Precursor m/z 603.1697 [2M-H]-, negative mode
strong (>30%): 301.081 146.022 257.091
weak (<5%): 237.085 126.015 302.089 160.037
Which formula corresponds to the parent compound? C13H13F3N2O3. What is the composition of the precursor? C26H25F6N4O6-. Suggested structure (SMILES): O=C(O)CC1CCCN1C(=O)c1ncccc1C(F)(F)F. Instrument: Bruker timsTOF Pro 2. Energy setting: stepped 20/40/60 eV. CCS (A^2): 220.6.
